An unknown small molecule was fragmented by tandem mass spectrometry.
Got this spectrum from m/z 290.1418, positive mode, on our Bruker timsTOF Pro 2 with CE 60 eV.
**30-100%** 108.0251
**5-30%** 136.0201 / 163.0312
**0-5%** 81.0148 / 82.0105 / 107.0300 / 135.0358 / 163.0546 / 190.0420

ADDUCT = [M+H]+
FORMULA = C14H16FN5O
GROUPS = amide; secondary amine; benzene ring; piperazine; aryl fluoride
SMILES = c1(F)cc(C(=O)N2CCNCC2C)ccc1-n1cncn1
